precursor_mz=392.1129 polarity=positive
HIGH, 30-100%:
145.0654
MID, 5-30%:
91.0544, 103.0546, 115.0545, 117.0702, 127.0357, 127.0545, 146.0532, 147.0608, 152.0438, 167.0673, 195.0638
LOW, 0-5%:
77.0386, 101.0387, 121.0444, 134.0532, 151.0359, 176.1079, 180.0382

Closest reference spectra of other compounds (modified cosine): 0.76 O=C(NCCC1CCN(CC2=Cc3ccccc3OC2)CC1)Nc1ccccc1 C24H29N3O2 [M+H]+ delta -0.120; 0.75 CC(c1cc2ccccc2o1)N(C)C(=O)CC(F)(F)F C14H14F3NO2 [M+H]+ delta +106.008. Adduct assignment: [M+H]+. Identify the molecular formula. C20H19F2NO3S. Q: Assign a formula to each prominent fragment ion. 152.0438 C9H6F2+; 147.0608 C10H8F+; 146.0532 C10H7F+; 127.0545 C10H7+; 117.0702 C9H9+; 115.0545 C9H7+; 103.0546 C8H7+; 91.0544 C7H7+. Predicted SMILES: CN(C(=O)c1ccc(C2(C)CC2(F)F)cc1)C1CS(=O)(=O)c2ccccc21. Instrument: Bruker timsTOF Pro 2. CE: 60 eV. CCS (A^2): 192.4.
